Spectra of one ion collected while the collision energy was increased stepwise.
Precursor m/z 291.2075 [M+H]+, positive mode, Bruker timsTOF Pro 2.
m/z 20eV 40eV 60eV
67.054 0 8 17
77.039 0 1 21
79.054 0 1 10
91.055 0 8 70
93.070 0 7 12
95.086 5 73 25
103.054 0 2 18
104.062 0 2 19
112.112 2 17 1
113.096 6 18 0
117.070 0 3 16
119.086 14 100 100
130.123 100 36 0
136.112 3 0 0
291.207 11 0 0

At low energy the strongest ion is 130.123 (C7H16NO+), but at high energy 119.086 (C9H11+) outgrows it.
Q: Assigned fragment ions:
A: 130.123 C7H16NO+, 119.086 C9H11+, 117.070 C9H9+, 113.096 C7H13O+, 112.112 C7H14N+, 104.062 C8H8+, 103.054 C8H7+, 95.086 C7H11+
Q: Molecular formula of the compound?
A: C17H26N2O2
Q: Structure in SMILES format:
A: Cc1cc(C)cc(CNC(=O)NCC2CCCC(C)O2)c1
